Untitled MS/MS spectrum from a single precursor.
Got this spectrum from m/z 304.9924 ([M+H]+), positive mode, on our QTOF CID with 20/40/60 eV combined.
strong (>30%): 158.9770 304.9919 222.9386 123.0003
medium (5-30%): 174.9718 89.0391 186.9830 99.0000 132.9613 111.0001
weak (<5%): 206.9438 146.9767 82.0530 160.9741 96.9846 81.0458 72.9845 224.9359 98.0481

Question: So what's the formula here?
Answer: C11H10Cl2N2O2S
Question: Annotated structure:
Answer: Cc1nccn1S(=O)(=O)c1ccc(Cl)c(C)c1Cl
Question: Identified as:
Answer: 1-(2,4-dichloro-3-methylbenzenesulfonyl)-2-methyl-1H-imidazole
